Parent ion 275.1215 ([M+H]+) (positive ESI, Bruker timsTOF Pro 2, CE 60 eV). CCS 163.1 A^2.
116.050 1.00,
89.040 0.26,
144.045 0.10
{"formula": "C15H18N2OS", "rdbe": "8", "groups": "amide; thioether; benzene ring; indole", "smiles": "CC1SCCN(C(=O)c2ccc3[nH]ccc3c2)C1C"}
